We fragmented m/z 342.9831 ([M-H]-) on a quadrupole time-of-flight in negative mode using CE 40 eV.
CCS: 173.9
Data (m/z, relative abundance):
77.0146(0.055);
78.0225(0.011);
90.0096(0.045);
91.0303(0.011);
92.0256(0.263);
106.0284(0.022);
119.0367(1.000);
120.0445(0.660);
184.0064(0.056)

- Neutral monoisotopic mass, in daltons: 343.9902
- Formula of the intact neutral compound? C12H10Cl2N4O2S
- Major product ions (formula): 119.0367 C5H3N4-; 92.0256 C4H2N3-; 77.0146 C4HN2-
- Notes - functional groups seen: nitrile, sulfonamide, benzene ring, pyrazole, aryl chloride
- Best-matching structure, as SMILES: Cn1cc(C#N)c(NS(=O)(=O)Cc2ccc(Cl)cc2Cl)n1
